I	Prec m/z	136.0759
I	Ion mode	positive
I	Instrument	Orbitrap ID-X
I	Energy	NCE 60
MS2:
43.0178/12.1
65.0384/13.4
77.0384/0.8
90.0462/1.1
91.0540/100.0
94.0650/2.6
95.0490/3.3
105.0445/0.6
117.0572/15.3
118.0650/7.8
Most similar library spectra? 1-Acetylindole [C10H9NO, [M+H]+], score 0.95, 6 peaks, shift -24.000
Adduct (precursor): [M+H]+
Elemental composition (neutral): C8H9NO
Is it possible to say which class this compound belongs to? Carbonyl compounds
Molecule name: 2'-Aminoacetophenone
Enter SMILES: CC(=O)c1ccccc1N
